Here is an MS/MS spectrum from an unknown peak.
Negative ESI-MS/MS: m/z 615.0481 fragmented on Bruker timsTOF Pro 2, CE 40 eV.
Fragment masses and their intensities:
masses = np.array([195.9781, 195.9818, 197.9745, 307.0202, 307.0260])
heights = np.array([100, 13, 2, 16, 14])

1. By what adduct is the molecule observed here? [2M-H]-
2. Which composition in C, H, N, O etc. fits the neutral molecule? C10H8ClF3N4O2
3. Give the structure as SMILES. Cn1nc(Cn2cc(C(F)(F)F)cc(Cl)c2=O)[nH]c1=O
